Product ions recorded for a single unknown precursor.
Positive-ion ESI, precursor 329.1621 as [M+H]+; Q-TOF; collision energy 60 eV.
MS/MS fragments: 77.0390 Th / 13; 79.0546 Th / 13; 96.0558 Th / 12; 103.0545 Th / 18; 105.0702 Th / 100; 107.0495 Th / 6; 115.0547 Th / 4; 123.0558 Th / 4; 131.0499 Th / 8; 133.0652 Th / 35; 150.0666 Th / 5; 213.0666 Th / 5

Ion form [M+H]+; neutral M computed as 329.1621 - 1.0073 = 328.1548.
Accurate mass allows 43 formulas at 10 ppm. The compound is C17H20N4O3 (+3.9 ppm, 10 rings plus double bonds).
Explaining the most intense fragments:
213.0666 C12H9N2O2+, loss of C5H12N2O
133.0652 C9H9O+, loss of C8H12N4O2
131.0499 C9H7O+, loss of C8H14N4O2
107.0495 C7H7O+, loss of C10H14N4O2
105.0702 C8H9+, loss of C9H12N4O3
103.0545 C8H7+, loss of C9H14N4O3
96.0558 C4H6N3+, loss of C13H15NO3
79.0546 C6H7+, loss of C11H14N4O3
77.0390 C6H5+, loss of C11H16N4O3; phenyl
Structural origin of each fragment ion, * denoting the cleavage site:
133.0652 *C1COc2ccccc2C1
131.0499 *C1COc2ccccc2C1
96.0558 *Cn1cc(N*)cn1
79.0546 *c1ccccc1*
The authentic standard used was N-{1-[(dimethylcarbamoyl)methyl]-1H-pyrazol-4-yl}-3,4-dihydro-2H-1-benzopyran-3-carboxamide, C17H20N4O3, SMILES c1cccc2c1OCC(C(=O)Nc1cnn(CC(=O)N(C)C)c1)C2.
Without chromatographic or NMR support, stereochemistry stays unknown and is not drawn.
